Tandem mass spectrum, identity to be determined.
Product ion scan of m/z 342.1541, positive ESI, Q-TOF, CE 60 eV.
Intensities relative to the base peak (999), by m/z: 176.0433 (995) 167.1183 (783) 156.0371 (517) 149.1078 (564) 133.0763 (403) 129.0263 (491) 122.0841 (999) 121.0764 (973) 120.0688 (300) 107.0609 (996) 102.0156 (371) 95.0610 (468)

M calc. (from [M+H]+): 342.1541 - 1.0073 = 341.1468 Da
Note: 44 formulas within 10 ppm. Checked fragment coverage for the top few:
C15H18F3N5O +1.4 ppm, 100%
C11H20N9O2P -2.7 ppm, 100%
C18H17F2N5 +4.8 ppm, 100%
C12H19N7O5 +6.0 ppm, 100%
Candidates C15H18F3N5O and C18H17F2N5 explain the spectrum equally; C15H18F3N5O is correct (+1.4 ppm, RDBE 8).
Diagnostic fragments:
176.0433 C6H5F3N3+, loss of C9H14N2O
167.1183 C9H15N2O+, loss of C6H4F3N3
156.0371 C6H4F2N3+, loss of C9H15FN2O
149.1078 C9H13N2+, loss of C6H6F3N3O
133.0763 C8H9N2+, loss of C7H10F3N3O
129.0263 C5H3F2N2+, loss of C10H16FN3O
121.0764 C7H9N2+, loss of C8H10F3N3O
107.0609 C6H7N2+, loss of C9H12F3N3O
The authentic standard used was N-{[(2R,3S)-2-(1-methyl-1H-imidazol-2-yl)oxan-3-yl]methyl}-4-(trifluoromethyl)pyrimidin-2-amine, C15H18F3N5O, SMILES Cn1ccnc1C1OCCCC1CNc1nccc(C(F)(F)F)n1.
